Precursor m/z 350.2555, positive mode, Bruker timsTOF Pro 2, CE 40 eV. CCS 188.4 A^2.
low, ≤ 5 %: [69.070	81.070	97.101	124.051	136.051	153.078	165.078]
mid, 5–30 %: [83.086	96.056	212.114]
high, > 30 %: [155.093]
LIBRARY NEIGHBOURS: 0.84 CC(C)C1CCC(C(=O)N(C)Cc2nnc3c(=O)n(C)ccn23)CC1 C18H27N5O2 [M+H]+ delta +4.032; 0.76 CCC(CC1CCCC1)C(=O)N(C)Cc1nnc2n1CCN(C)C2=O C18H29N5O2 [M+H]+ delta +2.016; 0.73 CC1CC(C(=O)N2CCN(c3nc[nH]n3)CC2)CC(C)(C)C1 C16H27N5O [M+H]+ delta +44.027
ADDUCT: [M+H]+
NEUTRAL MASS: 349.2478
CANDIDATE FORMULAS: C18H31N5O2 (+1.3 ppm), C13H32ClN9 (+3.7 ppm), C17H35NO6 (+5.1 ppm); 11 CHNOPSFCl formulas within 10 ppm
FORMULA: C18H31N5O2
RDBE: 6
GROUPS: amide, secondary amine, pyrazole
SMILES: CNC(=O)Cn1cc(NC(=O)CNC2CCCCC2C(C)(C)C)cn1
